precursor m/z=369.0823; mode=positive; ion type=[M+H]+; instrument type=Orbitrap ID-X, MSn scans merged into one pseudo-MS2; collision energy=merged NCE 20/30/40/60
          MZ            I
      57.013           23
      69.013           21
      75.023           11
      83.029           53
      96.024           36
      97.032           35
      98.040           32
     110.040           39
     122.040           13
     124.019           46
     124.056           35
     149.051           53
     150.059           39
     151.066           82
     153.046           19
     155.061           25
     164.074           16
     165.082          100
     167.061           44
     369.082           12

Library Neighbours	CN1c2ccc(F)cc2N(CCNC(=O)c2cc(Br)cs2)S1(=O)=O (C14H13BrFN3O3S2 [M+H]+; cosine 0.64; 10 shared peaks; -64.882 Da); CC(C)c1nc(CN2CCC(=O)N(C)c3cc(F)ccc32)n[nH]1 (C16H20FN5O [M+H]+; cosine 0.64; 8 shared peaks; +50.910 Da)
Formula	C15H14F2N4O3S
Smiles	CN1c2ccc(F)cc2N(CCNC(=O)c2ccncc2F)S1(=O)=O
